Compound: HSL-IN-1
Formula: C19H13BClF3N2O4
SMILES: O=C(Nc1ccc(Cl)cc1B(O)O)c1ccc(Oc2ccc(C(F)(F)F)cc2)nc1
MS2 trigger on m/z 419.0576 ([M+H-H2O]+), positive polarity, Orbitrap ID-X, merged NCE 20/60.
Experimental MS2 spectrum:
419.0578 100 C19H12BClF3N2O3+
220.0334 74
172.0369 63
238.0476 51 C12H7F3NO+
248.0283 45
129.0101 32
173.0171 31
185.0645 20
